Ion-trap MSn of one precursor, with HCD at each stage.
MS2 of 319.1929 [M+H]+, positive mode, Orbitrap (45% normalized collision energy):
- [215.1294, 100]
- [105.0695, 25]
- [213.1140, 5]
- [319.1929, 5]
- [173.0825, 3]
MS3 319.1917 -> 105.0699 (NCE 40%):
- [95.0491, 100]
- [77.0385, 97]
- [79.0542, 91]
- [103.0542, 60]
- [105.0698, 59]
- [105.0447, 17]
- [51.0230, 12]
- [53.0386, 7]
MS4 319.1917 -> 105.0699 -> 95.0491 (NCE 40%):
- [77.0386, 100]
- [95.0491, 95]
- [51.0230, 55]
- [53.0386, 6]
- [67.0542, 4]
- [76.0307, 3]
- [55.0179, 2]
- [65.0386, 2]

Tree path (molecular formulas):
C20H23N4+ -(C12H14N4)-> C8H9+
FORMULA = C20H22N4
CLASS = Organoheterocyclic compounds > Diazanaphthalenes > Benzodiazines
SMILES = c1cccc(C(C)Nc2nc(N3CCCC3)nc3ccccc23)c1
NAME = importazole
